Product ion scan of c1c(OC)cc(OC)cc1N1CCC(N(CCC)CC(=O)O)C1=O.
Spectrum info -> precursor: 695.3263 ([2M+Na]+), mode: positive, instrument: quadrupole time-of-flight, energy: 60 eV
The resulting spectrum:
data <- data.frame(mz = c(166.0834, 178.0878, 188.0681, 359.1579),
  relInt = c(174, 27, 31, 1000),
  ann = c("C7H13NNaO2+", "C10H12NO2+", "C9H11NNaO2+", "C17H24N2NaO5+"))
